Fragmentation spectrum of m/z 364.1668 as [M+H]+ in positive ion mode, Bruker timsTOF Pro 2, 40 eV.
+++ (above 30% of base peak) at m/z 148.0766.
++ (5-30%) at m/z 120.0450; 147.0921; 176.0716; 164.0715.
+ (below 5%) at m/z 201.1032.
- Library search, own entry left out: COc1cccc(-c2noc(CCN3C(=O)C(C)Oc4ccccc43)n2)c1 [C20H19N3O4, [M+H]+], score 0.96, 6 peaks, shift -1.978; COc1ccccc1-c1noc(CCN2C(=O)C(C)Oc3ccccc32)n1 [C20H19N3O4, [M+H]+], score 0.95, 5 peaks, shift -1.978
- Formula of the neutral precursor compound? C21H21N3O3
- Fragment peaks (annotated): 148.0766 C9H10NO+, 147.0921 C9H11N2+, 120.0450 C7H6NO+
- Calculate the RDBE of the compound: 13
- What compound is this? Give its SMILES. CCc1ccc(-c2noc(CCN3C(=O)C(C)Oc4ccccc43)n2)cc1
- Substance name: 4-{2-[3-(4-ethylphenyl)-1,2,4-oxadiazol-5-yl]ethyl}-2-methyl-3,4-dihydro-2H-1,4-benzoxazin-3-one
